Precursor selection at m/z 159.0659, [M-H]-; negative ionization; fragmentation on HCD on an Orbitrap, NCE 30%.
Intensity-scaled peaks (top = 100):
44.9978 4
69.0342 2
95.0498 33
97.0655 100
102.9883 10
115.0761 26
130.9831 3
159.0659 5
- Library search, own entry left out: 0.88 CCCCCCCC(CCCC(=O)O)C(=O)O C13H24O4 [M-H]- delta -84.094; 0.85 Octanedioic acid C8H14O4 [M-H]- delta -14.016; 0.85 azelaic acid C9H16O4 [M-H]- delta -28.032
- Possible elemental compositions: C7H12O4 (-2.4 ppm)
- MolecularFormula: C7H12O4
- What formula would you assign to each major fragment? 115.0761 C6H11O2-, 97.0655 C6H9O-, 95.0498 C6H7O-, 44.9978 CHO2-
- Neutral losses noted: CO2 (carbon dioxide) to 115.0761
- Index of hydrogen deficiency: 2
- Can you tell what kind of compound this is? Fatty Acyls / Fatty acids and conjugates
- Predicted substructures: carboxylic acid
- Elucidated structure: O=C(O)CCCCCC(=O)O
- Compound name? pimelic acid
- Which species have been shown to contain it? Caenorhabditis elegans
